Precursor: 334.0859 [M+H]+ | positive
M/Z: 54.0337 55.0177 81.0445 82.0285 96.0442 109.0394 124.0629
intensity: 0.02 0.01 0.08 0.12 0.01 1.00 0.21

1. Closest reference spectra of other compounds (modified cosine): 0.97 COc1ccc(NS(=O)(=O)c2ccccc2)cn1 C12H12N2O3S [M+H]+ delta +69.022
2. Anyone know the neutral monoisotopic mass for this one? 333.0783
3. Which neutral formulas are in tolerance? C15H15N3O4S (+0.9 ppm), C15H13ClFN5O (-1.9 ppm), C11H22F2NO2PS2 (-3.4 ppm); 43 CHNOPSFCl formulas within 5 ppm
4. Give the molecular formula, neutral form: C15H15N3O4S
5. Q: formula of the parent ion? C15H16N3O4S+
6. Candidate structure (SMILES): COc1ccc(NS(=O)(=O)c2ccc3c(c2)CC(=O)N3C)cn1
7. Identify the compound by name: N-(6-methoxypyridin-3-yl)-1-methyl-2-oxo-2,3-dihydro-1H-indole-5-sulfonamide
8. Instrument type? Orbitrap ID-X
9. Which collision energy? NCE 60
